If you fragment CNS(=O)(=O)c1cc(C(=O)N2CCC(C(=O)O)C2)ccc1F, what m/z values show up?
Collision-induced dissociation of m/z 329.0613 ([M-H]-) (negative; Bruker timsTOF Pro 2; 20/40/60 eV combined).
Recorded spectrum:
93.998|14 CH4NO2S-; 104.051|3; 110.018|4; 111.025|5; 147.056|2; 172.075|2 C11H10NO-; 174.092|10 C11H12NO-; 175.051|3; 188.018|10 C7H7FNO2S-; 199.086|4; 217.098|12; 238.055|13 C11H12NO3S-; 265.066|11 C12H13N2O3S-; 285.072|46 C12H14FN2O3S-; 329.062|100 C13H14FN2O5S-
Ion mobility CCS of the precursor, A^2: 165.7
